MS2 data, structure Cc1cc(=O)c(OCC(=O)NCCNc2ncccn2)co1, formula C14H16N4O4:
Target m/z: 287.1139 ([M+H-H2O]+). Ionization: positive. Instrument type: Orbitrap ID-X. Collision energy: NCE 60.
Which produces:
Abundant | 122.0710 161.0821
Less abundant | 56.0492 80.0491 95.0599 134.0584 134.0711 147.0663
